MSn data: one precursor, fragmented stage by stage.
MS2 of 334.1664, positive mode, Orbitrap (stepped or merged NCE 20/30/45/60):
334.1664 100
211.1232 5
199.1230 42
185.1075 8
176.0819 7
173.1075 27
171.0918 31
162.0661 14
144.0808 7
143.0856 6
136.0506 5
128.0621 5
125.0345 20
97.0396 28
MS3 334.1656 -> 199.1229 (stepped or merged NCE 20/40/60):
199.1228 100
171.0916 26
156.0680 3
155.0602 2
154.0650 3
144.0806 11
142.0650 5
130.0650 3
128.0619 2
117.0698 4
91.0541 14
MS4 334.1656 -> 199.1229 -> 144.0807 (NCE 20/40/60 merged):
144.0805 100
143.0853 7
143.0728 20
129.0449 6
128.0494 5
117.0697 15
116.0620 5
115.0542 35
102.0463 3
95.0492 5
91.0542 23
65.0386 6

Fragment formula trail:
C19H20N5O+ -(C6H5N3O)-> C13H15N2+ -(C3H5N)-> C10H10N+
Question: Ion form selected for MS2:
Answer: [M+H]+
Question: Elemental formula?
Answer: C19H19N5O
Question: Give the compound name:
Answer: 2-[2-(4-METHYLPHENYL)-4H,5H,6H,7H,8H-PYRAZOLO[1,5-A][1,4]DIAZEPINE-5-CARBONYL]PYRAZINE
Question: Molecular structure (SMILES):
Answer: c1(-c2cc3n(n2)CCCN(C(=O)c2cnccn2)C3)ccc(C)cc1
